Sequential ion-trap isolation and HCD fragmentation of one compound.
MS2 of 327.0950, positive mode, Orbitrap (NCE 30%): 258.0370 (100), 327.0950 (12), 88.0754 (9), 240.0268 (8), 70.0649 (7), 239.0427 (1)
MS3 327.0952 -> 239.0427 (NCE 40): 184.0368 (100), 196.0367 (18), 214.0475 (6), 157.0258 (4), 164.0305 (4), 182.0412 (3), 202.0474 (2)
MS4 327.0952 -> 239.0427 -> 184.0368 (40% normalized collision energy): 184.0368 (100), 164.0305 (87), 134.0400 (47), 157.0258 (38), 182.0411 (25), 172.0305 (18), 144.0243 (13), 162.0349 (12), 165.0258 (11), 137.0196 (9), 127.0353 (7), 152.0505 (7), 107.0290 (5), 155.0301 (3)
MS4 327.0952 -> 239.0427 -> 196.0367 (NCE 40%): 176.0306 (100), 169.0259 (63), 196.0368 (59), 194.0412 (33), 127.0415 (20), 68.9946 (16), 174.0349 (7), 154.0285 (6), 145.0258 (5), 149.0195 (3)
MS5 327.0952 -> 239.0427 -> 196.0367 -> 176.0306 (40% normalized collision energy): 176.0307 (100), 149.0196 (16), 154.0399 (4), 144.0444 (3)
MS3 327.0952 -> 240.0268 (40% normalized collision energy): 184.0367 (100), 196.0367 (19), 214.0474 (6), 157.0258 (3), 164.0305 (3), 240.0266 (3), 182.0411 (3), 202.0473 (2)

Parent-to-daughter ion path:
C15H14F3N2O3+ -(C4H8O2)-> C11H6F3N2O+ -(C2HNO)-> C9H5F3N+
C15H14F3N2O3+ -(C4H8O2)-> C11H6F3N2O+ -(CHNO)-> C10H5F3N+ -(FH)-> C10H4F2N+
C15H14F3N2O3+ -(C4H9NO)-> C11H5F3NO2+
Selected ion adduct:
[M+H]+
Suggest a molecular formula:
C15H13F3N2O3
Any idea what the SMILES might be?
FC(F)(F)c1ccc2cc(C(=O)N3CC(C)(O)C3)c(=O)[nH]c2c1
